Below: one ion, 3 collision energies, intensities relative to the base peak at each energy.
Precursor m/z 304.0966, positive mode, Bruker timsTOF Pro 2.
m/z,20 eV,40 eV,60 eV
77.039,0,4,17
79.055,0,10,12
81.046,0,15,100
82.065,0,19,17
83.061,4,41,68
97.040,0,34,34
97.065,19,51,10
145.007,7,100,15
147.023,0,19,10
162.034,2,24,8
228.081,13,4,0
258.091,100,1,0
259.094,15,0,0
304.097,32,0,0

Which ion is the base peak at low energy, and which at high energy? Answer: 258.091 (C10H16N3O3S+) and 81.046 (C4H5N2+), respectively.
{"adduct": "[M+H]+", "fragments": "258.091 C10H16N3O3S+, 228.081 C9H14N3O2S+, 162.034 C4H8N3O2S+, 147.023 C4H7N2O2S+, 145.007 C4H5N2O2S+, 97.065 C6H9O+, 83.061 C4H7N2+, 82.065 C5H8N+", "formula": "C11H17N3O5S", "smiles": "Cn1nccc1S(=O)(=O)NC(C(=O)O)C1CCOCC1"}
